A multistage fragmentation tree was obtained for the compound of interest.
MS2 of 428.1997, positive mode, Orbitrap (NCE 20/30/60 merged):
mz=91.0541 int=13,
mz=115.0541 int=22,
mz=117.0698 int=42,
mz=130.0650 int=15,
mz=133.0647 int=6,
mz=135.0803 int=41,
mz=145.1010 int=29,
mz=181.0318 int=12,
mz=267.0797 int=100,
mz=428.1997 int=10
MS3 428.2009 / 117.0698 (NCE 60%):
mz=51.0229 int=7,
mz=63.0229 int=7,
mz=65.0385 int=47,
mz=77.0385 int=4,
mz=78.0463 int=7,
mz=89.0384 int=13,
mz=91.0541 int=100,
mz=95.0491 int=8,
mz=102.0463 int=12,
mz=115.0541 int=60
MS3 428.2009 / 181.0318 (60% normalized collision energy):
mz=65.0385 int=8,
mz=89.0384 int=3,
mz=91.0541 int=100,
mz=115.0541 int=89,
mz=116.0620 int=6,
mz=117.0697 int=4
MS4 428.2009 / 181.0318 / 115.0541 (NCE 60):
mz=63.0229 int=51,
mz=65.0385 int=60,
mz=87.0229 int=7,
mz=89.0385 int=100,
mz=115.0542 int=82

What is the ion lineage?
C23H30N3O3S+, minus C14H21N3O3S gives C9H9+
C23H30N3O3S+, minus C14H21N3O gives C9H9O2S+, minus H2O2S gives C9H7+
ADDUCT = [M+H]+
FORMULA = C23H29N3O3S
SMILES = CN(C)S(=O)(=O)c1cccc2c1CCN(C(=O)NCC1(Cc3ccccc3)CC1)C2
